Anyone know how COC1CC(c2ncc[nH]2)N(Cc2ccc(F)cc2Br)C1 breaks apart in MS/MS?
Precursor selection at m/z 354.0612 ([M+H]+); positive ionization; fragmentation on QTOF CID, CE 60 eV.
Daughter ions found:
mz: 107.0302, int: 11 <C7H4F+>
mz: 108.0377, int: 38 <C7H5F+>
mz: 186.9563, int: 100 <C7H5BrF+>
